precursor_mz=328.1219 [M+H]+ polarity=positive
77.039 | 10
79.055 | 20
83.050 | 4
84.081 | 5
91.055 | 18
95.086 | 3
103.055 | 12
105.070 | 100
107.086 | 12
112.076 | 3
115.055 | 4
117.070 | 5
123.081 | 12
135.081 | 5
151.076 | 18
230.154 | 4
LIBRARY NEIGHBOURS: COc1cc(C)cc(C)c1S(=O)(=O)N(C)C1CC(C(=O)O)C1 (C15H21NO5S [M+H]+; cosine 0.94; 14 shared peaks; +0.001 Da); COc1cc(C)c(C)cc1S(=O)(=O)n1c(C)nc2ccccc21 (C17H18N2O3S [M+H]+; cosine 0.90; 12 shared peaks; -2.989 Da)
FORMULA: C15H21NO5S
DIAGNOSTIC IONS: 77.039 = phenyl
SMILES: COc1cc(C)cc(C)c1S(=O)(=O)N1CC(C)C(C(=O)O)C1
INSTRUMENT: Bruker timsTOF Pro 2
COLLISION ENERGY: 40 eV
CCS: 169.4
